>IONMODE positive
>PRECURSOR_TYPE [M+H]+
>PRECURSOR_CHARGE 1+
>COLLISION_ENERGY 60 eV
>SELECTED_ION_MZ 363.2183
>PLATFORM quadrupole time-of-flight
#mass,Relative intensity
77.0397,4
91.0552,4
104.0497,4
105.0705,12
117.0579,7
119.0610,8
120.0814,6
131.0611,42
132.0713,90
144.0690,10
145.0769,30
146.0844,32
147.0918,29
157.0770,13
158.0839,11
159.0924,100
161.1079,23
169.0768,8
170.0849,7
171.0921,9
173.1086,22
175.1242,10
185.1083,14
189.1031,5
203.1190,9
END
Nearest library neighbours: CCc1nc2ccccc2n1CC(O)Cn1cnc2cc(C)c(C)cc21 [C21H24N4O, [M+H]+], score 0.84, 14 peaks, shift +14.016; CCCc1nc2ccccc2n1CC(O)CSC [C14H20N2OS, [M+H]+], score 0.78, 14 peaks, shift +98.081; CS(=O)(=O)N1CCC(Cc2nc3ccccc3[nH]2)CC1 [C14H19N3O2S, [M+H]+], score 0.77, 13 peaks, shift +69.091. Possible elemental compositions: C22H26N4O (+1.0 ppm), C20H31N2O2P (-3.6 ppm), C11H26N10O4 (-7.8 ppm), C12H29F3N6OS (+9.5 ppm); 38 CHNOPSFCl formulas within 10 ppm. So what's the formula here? C22H26N4O. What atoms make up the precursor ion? C22H27N4O+. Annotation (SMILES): CCCc1nc2ccccc2n1CC(O)Cn1cnc2cc(C)c(C)cc21.
